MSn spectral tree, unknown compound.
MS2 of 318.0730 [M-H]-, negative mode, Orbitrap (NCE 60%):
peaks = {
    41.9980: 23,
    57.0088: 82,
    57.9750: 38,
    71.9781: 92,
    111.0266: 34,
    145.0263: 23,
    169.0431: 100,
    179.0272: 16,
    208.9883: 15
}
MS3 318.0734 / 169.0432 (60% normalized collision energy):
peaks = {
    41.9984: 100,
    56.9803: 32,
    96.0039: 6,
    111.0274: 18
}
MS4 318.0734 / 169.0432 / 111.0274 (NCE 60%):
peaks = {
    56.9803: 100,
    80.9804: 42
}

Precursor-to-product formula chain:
C15H16N3OS2-, minus C8H7NS gives C7H9N2OS-, minus CH2N2O gives C6H7S-
FORMULA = C15H17N3OS2
SMILES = CCc1cc(C(=O)NNC(=S)NCc2ccccc2)cs1
